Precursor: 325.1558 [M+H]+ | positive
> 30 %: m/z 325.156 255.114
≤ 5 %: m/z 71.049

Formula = C19H20N2O3
Precursor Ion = C19H21N2O3+
Rdbe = 11
Smiles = Cc1cccc2c1CCN2C(=O)c1ccnc(OC2CCOC2)c1
Instrument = Bruker timsTOF Pro 2
Collision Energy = 20 eV
Ccs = 182.2
